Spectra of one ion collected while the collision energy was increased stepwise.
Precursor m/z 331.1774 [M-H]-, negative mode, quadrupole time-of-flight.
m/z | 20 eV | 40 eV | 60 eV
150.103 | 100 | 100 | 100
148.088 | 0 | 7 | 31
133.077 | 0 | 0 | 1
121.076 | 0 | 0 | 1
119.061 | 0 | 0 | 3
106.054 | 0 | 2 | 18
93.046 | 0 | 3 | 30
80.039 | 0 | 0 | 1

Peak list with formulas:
150.103 C8H12N3-; 148.088 C8H10N3-; 106.054 C6H6N2-; 93.046 C5H5N2-
Based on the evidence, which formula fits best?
C17H24N4O3
Candidate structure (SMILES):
COCC(NC(=O)N1CCC(c2c[nH]cn2)CC1)c1ccc(C)o1
